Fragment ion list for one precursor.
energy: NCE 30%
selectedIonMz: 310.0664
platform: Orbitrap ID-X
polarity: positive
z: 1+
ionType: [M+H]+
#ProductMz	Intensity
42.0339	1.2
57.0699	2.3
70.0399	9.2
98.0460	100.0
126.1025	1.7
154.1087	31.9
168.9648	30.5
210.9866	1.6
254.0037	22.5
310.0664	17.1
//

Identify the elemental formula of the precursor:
C12H17BrN5+
Can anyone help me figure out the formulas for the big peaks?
254.0037 C8H9BrN5+, 168.9648 C7H6Br+, 154.1087 C6H12N5+, 98.0460 C2H4N5+
Suggest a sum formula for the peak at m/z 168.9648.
C7H6Br+
Any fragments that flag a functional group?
57.0699 = butyl cation
From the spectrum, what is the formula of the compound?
C12H16BrN5
Suggested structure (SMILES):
CCCCn1nnc(NCc2ccc(Br)cc2)n1
